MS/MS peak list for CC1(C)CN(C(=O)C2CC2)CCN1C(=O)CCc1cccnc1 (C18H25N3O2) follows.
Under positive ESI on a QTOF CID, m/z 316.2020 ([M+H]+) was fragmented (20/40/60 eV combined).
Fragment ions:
316.2031; 1000 | 134.0606; 601 | 177.1027; 418 | 248.1765; 413 |
106.0657; 155 | 166.1236; 97 | 230.1658; 67 | 112.0763; 57 |
98.0973; 44 | 140.1077; 39 | 183.1498; 36
